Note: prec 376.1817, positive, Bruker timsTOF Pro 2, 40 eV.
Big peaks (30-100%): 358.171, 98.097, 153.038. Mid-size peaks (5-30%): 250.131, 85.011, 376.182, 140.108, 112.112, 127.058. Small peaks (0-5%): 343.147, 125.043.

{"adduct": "[M+H]+", "formula": "C18H25N5O2S", "smiles": "CC(C)c1ccc(C(=O)Nc2ncn(CC(=O)N3CCCCCC3)n2)s1"}
